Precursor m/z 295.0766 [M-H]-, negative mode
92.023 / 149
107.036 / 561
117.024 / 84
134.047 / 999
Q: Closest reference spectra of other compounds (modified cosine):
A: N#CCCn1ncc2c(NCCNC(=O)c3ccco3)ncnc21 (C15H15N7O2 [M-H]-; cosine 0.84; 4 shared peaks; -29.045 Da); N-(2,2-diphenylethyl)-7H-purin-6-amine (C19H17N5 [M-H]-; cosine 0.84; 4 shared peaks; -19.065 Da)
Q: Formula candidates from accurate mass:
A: C14H12N6S (-1.8 ppm), C15H17ClO4 (+7.9 ppm), C10H20N2O4S2 (-8.7 ppm); 47 CHNOPSFCl formulas within 10 ppm
Q: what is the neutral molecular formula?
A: C14H12N6S
Q: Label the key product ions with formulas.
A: 134.047 C5H4N5-
Q: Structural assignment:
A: c1ccc2sc(CCNc3ncnc4nc[nH]c34)nc2c1
Q: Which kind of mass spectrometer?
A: Bruker timsTOF Pro 2
Q: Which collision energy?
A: 60 eV
Q: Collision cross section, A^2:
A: 192.1
